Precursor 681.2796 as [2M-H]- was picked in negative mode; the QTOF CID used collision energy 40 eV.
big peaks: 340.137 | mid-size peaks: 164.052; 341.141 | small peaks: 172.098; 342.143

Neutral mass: 341.1439. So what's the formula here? C17H21F2NO4. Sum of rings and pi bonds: 7. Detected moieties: carboxylic acid, amide, benzene ring, aryl fluoride. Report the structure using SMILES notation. O=C(CCc1cccc(F)c1F)NCC(C(=O)O)C1CCOCC1.
